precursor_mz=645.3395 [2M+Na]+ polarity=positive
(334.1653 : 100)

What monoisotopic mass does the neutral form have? 311.1746. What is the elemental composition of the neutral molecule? C17H21N5O. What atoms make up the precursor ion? C34H42N10NaO2+. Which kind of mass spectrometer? Bruker timsTOF Pro 2. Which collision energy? 20 eV. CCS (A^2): 268.7.
